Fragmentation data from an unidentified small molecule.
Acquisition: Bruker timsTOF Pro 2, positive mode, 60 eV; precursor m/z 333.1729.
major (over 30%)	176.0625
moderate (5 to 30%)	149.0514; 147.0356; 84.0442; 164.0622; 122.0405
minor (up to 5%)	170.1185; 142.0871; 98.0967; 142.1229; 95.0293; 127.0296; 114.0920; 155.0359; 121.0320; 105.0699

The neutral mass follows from [M+H]+ as 333.1729 - 1.0073 = 332.1656 Da.
Formula: C17H21FN4O2, +2.3 ppm, RDBE 9 (one of 42 candidates at 10 ppm).
Major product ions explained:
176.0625 C9H7FN3+, loss of C8H15NO2
170.1185 C9H16NO2+, loss of C8H6FN3
164.0622 C8H7FN3+, loss of C9H15NO2
149.0514 C8H6FN2+, loss of C9H16N2O2
147.0356 C8H4FN2+, loss of C9H18N2O2
142.0871 C7H12NO2+, loss of C10H10FN3
84.0442 C4H6NO+, loss of C13H16FN3O
Each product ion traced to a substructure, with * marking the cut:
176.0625 *CNc1ncnc2cccc(F)c12
170.1185 *CCC(=O)N1CC(C)OC(C)C1
164.0622 *Nc1ncnc2cccc(F)c12
149.0514 *c1ncnc2cccc(F)c12
Correct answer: CC1CN(C(=O)CCNc2ncnc3cccc(F)c23)CC(C)O1 with formula C17H21FN4O2
Heads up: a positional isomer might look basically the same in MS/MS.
